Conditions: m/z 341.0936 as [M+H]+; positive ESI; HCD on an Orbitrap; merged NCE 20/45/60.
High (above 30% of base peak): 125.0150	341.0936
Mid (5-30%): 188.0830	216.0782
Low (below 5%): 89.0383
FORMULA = C20H17ClO3
DIAGNOSTIC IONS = 125.0150 = chlorobenzyl
NAME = 3-[(2-chlorobenzyl)oxy]-7,8,9,10-tetrahydro-6H-benzo[c]chromen-6-one
SMILES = O=c1oc2cc(OCc3ccccc3Cl)ccc2c2c1CCCC2
